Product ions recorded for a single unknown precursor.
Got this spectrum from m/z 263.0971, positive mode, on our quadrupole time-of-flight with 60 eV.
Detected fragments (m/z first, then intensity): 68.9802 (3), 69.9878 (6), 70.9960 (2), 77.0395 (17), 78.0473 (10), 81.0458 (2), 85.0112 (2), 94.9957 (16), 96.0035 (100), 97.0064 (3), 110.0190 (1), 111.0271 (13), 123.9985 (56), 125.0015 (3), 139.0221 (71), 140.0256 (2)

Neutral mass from [M+H]+: 263.0971 - 1.0073 = 262.0898 Da.
Mass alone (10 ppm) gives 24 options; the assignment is C12H14N4OS, error +3.8 ppm, RDBE 8.
Sub-formulas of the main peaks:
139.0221 C7H7OS+, loss of C5H8N4
111.0271 C6H7S+, loss of C6H8N4O
96.0035 C5H4S+, loss of C7H11N4O
94.9957 C5H3S+, loss of C7H12N4O
Rough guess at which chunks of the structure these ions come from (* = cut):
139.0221 *C(=O)c1ccc(CC)s1
111.0271 *c1ccc(CC)s1
96.0035 *Cc1ccc(*)s1
94.9957 *Cc1ccc(*)s1
Annotation: CCc1ccc(C(=O)NCc2nccc(N)n2)s1, C12H14N4OS
